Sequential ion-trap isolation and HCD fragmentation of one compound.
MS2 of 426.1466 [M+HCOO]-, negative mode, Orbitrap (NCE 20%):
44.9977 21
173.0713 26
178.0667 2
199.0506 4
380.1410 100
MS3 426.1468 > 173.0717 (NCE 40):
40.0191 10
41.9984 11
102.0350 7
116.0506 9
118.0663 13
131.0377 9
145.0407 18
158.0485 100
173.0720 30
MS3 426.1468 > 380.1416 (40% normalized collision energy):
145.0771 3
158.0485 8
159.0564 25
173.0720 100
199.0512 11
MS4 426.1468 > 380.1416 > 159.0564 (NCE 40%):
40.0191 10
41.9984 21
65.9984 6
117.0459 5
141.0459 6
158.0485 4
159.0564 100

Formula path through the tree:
C22H21FN3O5- -(C12H12FNO4)-> C10H9N2O-
C22H21FN3O5- -(CH2O2)-> C21H19FN3O3- -(C12H12FNO2)-> C9H7N2O-
FORMULA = C21H20FN3O3
SMILES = COc1cc2c(cc1F)CCC2NC(=O)Cn1c(C)nc2ccccc2c1=O
